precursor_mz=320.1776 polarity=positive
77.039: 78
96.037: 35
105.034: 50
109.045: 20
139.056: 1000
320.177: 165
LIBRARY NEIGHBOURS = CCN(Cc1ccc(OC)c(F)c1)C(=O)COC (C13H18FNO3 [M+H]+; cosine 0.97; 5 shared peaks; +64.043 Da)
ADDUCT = [M+H]+
FORMULA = C17H22FN3O2
DIAGNOSTIC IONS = 109.045 = fluorobenzyl; 77.039 = phenyl
SMILES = COc1ccc(CN2CCOC(Cn3cc(C)cn3)C2)cc1F
INSTRUMENT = Bruker timsTOF Pro 2
COLLISION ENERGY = 20/40/60 eV combined
CCS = 172.5
